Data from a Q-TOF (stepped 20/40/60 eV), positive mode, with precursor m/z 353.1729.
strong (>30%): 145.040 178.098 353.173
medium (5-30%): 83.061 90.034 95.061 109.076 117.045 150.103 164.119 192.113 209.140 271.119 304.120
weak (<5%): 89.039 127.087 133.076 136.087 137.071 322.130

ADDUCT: [M+H]+
NEUTRAL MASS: 352.1648
CANDIDATE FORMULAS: C17H33ClOS2 (-1.5 ppm), C18H20N6O2 (+2.4 ppm), C13H18F2N10 (-7.9 ppm); 57 CHNOPSFCl formulas within 10 ppm
FORMULA: C18H20N6O2
SMILES: CN1C(=O)CCC(NC(=O)c2n[nH]c3ccccc23)C1c1cncn1C
